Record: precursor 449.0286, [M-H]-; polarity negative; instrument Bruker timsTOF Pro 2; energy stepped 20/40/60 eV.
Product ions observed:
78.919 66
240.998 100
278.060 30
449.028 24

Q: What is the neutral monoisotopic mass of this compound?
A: 450.0361
Q: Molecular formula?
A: C18H19BrN4O3S
Q: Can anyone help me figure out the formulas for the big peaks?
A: 278.060 C12H12N3O3S-, 240.998 C9H10BrN2O-, 78.919 Br-
Q: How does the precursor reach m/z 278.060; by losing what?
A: C6H6BrN
Q: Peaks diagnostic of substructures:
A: 78.919 = bromide
Q: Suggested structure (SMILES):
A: CN(CC(=O)Nc1ccccc1Br)C(=O)Cc1csc(N2CCCC2=O)n1
